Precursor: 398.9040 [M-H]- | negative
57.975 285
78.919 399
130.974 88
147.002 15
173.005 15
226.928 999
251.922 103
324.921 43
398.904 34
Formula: C12H9BrN4OS3
Smiles: c1(Br)ccc2nc(NC(=O)CSc3nnc(C)s3)sc2c1
Instrument: Orbitrap ID-X, MSn scans merged into one pseudo-MS2
Collision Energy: stepped or merged NCE 20/30/40/60
